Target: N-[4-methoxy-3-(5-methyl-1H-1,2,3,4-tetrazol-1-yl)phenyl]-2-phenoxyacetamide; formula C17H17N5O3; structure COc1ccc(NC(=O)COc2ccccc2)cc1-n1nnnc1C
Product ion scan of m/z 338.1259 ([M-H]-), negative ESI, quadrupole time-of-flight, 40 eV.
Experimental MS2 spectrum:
mass/charge rel_int
93.035 95
119.026 55
160.052 70
172.052 100
173.025 56
187.039 12
188.047 28
222.067 16
CCS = 184.8
